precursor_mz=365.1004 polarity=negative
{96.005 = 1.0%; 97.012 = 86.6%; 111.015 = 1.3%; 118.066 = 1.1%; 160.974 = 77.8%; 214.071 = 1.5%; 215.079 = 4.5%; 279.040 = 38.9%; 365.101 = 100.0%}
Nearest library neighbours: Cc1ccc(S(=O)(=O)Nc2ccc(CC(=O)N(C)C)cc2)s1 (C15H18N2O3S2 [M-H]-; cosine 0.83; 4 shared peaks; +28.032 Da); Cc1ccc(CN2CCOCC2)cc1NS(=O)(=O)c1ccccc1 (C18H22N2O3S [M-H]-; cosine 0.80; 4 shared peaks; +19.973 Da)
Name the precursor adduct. [M-H]-
Best-fit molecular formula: C17H22N2O3S2
Molecular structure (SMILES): Cc1ccc(S(=O)(=O)Nc2cc(CN3CCOCC3)ccc2C)s1
Instrument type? Bruker timsTOF Pro 2
Energy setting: 40 eV
CCS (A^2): 186.0
